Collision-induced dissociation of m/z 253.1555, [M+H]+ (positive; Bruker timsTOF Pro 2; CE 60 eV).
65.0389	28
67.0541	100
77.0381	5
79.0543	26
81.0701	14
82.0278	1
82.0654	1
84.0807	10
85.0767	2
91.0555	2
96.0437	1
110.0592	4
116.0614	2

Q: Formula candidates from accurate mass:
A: C11H25O4P (-3.3 ppm), C13H20N2O3 (+3.3 ppm), C8H21ClN6O (+6.7 ppm); 9 CHNOPSFCl formulas within 10 ppm
Q: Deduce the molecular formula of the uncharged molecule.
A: C13H20N2O3
Q: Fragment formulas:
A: 79.0543 C6H7+; 67.0541 C5H7+; 65.0389 C5H5+
Q: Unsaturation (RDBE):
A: 5
Q: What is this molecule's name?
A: 3-({2-azabicyclo[2.1.1]hexane-2-carbonyl}amino)-2-cyclobutylpropanoic acid
Q: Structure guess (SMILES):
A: O=C(O)C(CNC(=O)N1CC2CC1C2)C1CCC1
